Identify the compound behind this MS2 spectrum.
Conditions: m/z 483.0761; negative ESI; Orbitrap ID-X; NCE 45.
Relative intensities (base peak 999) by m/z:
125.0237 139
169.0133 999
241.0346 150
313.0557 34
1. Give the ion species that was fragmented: [M-H]-
2. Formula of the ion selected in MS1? C20H19O14-
3. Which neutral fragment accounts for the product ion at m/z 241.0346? C10H10O7
4. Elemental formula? C20H20O14
5. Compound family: Benzene and substituted derivatives
6. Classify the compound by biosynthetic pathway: Shikimates and Phenylpropanoids / Phenolic acids (C6-C1)
7. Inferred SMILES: O=C(OCC1OC(O)C(O)(COC(=O)c2cc(O)c(O)c(O)c2)C1O)c1cc(O)c(O)c(O)c1
8. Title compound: Hamamelitannin
9. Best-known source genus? Hamamelis
